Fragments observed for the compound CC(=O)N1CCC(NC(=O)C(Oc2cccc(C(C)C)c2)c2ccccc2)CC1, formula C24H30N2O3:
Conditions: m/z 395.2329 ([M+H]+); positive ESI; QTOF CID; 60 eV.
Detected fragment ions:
'82.0660': 999, '84.0816': 560, '91.0548': 368, '146.0971': 117, '126.0917': 97,
'80.0504': 79, '106.0656': 76, '210.1040': 53, '147.0814': 43, '183.0809': 41,
'165.0700': 32, '225.1285': 30, '107.0503': 29, '155.0861': 26, '209.0962': 25,
'79.0551': 21
Ion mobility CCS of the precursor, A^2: 199.3
